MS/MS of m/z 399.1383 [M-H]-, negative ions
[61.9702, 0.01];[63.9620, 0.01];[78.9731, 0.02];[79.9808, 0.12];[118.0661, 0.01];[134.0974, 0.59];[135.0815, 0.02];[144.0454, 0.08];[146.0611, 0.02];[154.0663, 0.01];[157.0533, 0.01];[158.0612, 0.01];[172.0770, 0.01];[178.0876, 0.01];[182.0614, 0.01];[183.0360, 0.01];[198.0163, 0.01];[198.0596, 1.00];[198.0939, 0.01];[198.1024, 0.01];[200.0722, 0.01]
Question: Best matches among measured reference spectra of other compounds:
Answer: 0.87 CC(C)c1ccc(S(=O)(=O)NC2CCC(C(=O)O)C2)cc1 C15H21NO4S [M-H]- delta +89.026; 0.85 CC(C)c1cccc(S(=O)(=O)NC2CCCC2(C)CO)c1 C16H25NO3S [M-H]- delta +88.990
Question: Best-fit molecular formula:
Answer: C21H24N2O4S
Question: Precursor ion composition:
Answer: C21H23N2O4S-
Question: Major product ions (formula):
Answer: 198.0596 C9H12NO2S-, 144.0454 C9H6NO-, 134.0974 C9H12N-, 79.9808 H2NO2S-
Question: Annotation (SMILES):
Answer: CC(C)c1cccc(S(=O)(=O)NC(=O)CCC2Cc3ccccc3NC2=O)c1
Question: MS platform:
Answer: Orbitrap ID-X
Question: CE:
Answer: 60% (normalized)
